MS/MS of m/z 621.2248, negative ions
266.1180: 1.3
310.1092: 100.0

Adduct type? [2M-H]-
Anyone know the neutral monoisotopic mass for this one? 311.1158
What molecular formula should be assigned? C18H17NO4
Label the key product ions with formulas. 310.1092 C18H16NO4-
Deduced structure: O=C(O)C1CCN(C(=O)c2cccc(Oc3ccccc3)c2)C1
What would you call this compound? 1-(3-phenoxybenzoyl)pyrrolidine-3-carboxylic acid
MS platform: Bruker timsTOF Pro 2
CE: 20 eV
Collision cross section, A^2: 241.3
